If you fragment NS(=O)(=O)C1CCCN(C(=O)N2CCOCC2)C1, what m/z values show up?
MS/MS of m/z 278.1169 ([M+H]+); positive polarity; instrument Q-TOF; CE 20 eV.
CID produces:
70.029:0.057 [C3H4NO+] 84.081:0.133 [C5H10N+] 88.076:0.038 [C4H10NO+] 114.055:1.000 [C5H8NO2+] 127.087:0.054 [C6H11N2O+] 191.049:0.495 [C6H11N2O3S+] 197.129:0.044 [C10H17N2O2+] 278.117:0.722 [C10H20N3O4S+]
Ion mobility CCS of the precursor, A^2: 157.7
